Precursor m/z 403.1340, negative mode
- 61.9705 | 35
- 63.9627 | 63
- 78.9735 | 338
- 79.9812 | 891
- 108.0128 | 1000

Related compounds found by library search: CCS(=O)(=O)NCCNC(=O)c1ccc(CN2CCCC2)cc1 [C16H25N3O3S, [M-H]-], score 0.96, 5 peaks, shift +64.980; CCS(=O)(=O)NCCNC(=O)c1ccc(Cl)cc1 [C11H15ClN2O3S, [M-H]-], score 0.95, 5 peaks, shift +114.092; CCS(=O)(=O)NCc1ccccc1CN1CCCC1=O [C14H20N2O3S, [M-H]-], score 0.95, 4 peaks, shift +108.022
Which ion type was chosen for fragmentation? [M-H]-
What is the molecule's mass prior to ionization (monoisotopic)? 404.1406
Which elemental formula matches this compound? C20H24N2O5S
Peak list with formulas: 108.0128 C2H6NO2S-; 79.9812 H2NO2S-; 78.9735 HNO2S-
What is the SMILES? CCS(=O)(=O)NCc1ccc(C(=O)N(CC(=O)O)Cc2ccc(C)cc2)cc1
MS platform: Bruker timsTOF Pro 2
CE: 60 eV
Collision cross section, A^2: 199.8
